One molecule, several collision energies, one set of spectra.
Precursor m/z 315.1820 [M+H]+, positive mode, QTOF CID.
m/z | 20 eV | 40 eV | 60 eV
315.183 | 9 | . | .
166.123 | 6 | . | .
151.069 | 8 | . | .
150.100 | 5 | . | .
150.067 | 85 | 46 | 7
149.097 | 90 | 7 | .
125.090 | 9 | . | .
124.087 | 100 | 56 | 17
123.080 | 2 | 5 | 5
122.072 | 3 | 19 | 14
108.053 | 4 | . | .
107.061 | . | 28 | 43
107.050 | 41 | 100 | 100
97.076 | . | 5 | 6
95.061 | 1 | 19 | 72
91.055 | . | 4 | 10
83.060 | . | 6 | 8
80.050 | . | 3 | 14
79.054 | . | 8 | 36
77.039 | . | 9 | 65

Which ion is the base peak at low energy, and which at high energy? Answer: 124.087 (C6H10N3+) and 107.050 (C7H7O+), respectively.
Question: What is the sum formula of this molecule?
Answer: C17H22N4O2
Question: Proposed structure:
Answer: Cc1nccc(CNC(=O)NCc2ccccc2OC(C)C)n1
